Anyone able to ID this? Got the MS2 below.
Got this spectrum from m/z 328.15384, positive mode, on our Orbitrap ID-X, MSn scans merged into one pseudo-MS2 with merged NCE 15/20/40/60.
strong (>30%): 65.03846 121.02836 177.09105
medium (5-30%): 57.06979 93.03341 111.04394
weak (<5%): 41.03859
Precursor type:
[M+H]+
State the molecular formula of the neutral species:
C19H21NO4
Proposed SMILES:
COC(=O)c1ccccc1NC(=O)c1ccc(OCC(C)C)cc1
